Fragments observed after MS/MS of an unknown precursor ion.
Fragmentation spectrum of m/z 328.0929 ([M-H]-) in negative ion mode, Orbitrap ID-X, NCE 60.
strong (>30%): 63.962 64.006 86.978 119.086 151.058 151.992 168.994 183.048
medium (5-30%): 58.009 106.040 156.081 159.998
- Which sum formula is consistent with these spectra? C14H17F2N3O2S
- Identify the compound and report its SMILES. Cc1cc(C)c(S(=O)(=O)Nc2c(C(F)F)n[nH]c2C)c(C)c1
